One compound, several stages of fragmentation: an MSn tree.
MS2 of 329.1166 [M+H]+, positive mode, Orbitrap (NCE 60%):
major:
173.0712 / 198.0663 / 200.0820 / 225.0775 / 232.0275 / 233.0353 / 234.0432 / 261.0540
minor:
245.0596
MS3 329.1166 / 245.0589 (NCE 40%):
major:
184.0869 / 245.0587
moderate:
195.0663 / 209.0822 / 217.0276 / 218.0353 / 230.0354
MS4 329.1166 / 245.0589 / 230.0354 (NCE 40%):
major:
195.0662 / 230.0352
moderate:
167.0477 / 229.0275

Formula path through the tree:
C17H18ClN4O+, minus C5H8O gives C12H10ClN4+, minus CH3 gives C11H7ClN4+
Question: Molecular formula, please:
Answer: C17H17ClN4O
Question: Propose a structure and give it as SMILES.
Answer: CN1C(=O)c2ccccc2N(C2CCCC2)c2nc(Cl)ncc21
